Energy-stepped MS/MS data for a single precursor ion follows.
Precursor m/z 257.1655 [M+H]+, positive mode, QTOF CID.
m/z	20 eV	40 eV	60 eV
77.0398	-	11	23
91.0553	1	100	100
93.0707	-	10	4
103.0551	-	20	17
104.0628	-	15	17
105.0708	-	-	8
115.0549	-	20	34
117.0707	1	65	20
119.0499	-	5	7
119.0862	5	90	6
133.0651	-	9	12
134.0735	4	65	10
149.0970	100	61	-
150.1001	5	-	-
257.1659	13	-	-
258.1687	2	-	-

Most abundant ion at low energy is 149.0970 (C10H13O+); at high energy it is 91.0553 (C7H7+).
What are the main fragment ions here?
149.0970 C10H13O+, 134.0735 C9H10O+, 133.0651 C9H9O+, 119.0862 C9H11+, 117.0707 C9H9+, 115.0549 C9H7+, 104.0628 C8H8+, 103.0551 C8H7+
Molecular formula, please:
C16H20N2O
Can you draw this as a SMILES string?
COc1ccc(C)cc1CCNCc1ccncc1
Record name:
[2-(2-methoxy-5-methylphenyl)ethyl][(pyridin-4-yl)methyl]amine
